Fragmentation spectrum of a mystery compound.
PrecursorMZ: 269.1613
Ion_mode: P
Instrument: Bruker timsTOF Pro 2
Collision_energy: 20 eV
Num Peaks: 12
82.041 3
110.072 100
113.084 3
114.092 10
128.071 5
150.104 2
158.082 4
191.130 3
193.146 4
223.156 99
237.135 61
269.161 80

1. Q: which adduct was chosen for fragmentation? [M+H]+
2. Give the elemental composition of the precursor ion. C12H21N4O3+
3. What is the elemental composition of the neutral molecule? C12H20N4O3
4. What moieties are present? carboxylic acid, methoxy, tertiary amine, pyrrolidine
5. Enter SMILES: CCn1ncc(CN2CCCC2(COC)C(=O)O)n1
